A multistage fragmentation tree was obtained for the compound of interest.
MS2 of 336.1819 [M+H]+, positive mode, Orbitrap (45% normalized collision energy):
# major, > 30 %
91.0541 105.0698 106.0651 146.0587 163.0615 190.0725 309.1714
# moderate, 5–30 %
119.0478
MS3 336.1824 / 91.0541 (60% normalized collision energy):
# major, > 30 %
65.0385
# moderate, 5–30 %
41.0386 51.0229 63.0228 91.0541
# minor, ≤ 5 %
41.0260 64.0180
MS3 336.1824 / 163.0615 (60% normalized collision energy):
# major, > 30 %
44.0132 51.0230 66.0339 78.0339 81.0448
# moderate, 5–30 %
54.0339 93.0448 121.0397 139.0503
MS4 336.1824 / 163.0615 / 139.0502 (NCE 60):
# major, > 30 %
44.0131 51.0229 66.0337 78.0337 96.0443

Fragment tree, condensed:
C19H22N5O+, minus C12H15N5O gives C7H7+
FORMULA	C19H21N5O
SMILES	c1(-n2cncn2)cc(C(=O)NC(c2ccccc2)C(C)(C)C)ccn1
